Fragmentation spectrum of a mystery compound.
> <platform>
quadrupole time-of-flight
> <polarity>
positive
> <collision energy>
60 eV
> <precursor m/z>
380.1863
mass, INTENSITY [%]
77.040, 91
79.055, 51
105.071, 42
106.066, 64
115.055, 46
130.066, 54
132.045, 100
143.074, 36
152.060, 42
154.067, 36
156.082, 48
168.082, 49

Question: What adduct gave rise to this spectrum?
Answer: [M+H]+
Question: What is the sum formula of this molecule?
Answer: C23H25NO4
Question: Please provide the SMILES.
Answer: O=C(Nc1cccc(COCCc2ccccc2)c1)C1CC2(C1)CC2C(=O)O
